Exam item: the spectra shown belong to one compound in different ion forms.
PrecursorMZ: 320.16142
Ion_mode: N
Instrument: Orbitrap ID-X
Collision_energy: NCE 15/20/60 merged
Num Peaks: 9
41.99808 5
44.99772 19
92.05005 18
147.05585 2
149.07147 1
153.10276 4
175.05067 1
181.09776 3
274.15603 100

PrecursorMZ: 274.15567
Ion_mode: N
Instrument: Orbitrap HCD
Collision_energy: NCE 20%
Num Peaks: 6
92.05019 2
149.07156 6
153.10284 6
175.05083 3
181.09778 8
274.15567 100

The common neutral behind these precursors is 275.1632 from 320.16142 as [M+HCOO]-, 275.1629 from 274.15567 as [M-H]-.
Top-ranked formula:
C15H21N3O2
Annotate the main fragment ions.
from the [M-H]- precursor, 181.09778 C9H13N2O2-, 175.05083 C9H7N2O2-, 153.10284 C8H13N2O-, 149.07156 C8H9N2O-
Structural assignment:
Cc1ncccc1C(=O)NCC(=O)NC1CCCCC1
